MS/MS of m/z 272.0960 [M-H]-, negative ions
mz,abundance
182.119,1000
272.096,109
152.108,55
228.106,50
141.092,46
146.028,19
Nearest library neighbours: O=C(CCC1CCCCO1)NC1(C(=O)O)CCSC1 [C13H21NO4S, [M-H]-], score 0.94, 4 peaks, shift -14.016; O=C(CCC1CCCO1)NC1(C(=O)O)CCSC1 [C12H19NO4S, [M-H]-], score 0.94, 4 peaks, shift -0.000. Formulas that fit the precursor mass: C12H19NO4S (-0.7 ppm), C7H20ClN5O2S (+2.4 ppm), C16H11N5 (+6.7 ppm), C12H16FNO5 (+7.4 ppm), C9H21Cl2N3O2 (+8.0 ppm); 25 CHNOPSFCl formulas within 10 ppm. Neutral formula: C12H19NO4S. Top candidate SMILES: C1(NC(=O)CC2CCCCO2)(C(=O)O)CCSC1. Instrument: Bruker timsTOF Pro 2. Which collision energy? stepped 20/40/60 eV. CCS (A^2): 182.5.
